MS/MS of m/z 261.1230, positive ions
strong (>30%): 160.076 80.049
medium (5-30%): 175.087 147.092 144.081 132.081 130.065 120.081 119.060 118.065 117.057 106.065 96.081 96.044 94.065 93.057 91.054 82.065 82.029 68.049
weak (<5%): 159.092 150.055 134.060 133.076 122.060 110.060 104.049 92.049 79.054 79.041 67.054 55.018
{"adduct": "[M+H]+", "formula": "C14H16N2O3", "fragments": "160.076 C10H10NO+; 106.065 C7H8N+; 80.049 C5H6N+", "smiles": "C1CC(=O)N(C2CC2)C(c2ccncc2)C1C(=O)O", "instrument": "Orbitrap ID-X", "collision_energy": "NCE 60%"}
